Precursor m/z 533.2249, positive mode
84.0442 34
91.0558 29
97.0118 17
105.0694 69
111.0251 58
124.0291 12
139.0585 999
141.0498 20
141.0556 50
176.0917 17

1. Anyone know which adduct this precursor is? [2M+H]+
2. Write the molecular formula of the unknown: C13H18N2O2S
3. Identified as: N-[1-(2,5-dimethylthiophen-3-yl)ethyl]-5-oxopyrrolidine-3-carboxamide
4. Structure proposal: Cc1cc(C(C)NC(=O)C2CNC(=O)C2)c(C)s1
5. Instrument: Bruker timsTOF Pro 2
6. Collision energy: 60 eV
7. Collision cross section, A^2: 224.1
